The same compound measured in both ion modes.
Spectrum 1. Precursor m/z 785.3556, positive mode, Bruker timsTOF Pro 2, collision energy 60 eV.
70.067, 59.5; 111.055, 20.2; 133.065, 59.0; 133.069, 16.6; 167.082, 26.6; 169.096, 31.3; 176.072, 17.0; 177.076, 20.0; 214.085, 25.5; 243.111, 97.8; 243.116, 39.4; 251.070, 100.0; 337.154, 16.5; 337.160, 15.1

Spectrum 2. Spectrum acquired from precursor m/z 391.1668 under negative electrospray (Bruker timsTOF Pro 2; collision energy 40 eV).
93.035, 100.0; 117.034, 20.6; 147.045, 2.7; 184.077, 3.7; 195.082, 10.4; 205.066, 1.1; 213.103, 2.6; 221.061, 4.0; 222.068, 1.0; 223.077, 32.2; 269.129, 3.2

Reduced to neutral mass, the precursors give 392.1742 from 785.3556 as [2M+H]+, 392.1741 from 391.1668 as [M-H]-.
Formula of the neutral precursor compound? C23H24N2O4. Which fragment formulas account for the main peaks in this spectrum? from the [M-H]- precursor, 223.077 C15H11O2-, 221.061 C15H9O2-, 195.082 C14H11O-, 117.034 C8H5O-, 93.035 C6H5O-. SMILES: CCC(=O)N1CCC(NC(=O)c2oc3ccccc3c2COc2ccccc2)C1.
